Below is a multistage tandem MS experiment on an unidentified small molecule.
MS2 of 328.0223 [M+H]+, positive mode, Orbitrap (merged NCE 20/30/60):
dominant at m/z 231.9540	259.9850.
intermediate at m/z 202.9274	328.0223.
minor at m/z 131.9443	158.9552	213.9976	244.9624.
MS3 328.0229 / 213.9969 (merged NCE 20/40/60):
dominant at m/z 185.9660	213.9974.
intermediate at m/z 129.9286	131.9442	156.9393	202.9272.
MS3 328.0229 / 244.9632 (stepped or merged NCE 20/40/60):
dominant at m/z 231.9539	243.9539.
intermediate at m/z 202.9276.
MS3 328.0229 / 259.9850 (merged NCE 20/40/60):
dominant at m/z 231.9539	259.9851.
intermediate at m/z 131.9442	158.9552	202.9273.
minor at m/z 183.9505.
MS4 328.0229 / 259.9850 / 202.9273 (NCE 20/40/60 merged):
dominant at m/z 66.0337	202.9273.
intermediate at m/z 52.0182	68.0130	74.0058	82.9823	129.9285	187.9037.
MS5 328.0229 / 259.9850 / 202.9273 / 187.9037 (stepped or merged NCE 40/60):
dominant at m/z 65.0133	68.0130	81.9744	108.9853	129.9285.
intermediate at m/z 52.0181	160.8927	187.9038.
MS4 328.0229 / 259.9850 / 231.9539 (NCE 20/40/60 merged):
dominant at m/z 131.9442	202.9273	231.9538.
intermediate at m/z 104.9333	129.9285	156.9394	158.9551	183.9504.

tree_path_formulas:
C11H15BrN5S+, minus C4H6N2S gives C7H9BrN3+
C11H15BrN5S+, minus C4H7N2 gives C7H8BrN3S+
C11H15BrN5S+, minus C3H4N2 gives C8H11BrN3S+, minus C3H7N gives C5H4BrN2S+, minus CH3 gives C4HBrN2S+
C11H15BrN5S+, minus C3H4N2 gives C8H11BrN3S+, minus C2H4 gives C6H7BrN3S+
Which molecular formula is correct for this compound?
C11H14BrN5S
Any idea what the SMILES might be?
CSc1ncc(Br)c(NCCCn2ccnc2)n1
